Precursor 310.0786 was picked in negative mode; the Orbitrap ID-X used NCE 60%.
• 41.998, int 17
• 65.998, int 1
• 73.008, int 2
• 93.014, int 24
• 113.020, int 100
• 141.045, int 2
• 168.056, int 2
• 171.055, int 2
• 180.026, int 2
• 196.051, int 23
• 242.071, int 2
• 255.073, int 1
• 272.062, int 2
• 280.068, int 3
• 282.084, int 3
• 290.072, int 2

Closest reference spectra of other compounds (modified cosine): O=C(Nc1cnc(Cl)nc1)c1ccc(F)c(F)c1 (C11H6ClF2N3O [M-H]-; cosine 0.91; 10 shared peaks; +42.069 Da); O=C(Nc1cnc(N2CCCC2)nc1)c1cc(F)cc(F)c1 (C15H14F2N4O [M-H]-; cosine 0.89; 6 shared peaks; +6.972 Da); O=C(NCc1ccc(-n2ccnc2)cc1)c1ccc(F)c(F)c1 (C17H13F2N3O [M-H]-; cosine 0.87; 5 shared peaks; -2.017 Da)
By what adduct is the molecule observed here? [M-H]-
Which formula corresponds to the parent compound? C17H11F2N3O
Connectivity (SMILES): O=C(Nc1cnc(-c2ccccc2)nc1)c1ccc(F)c(F)c1
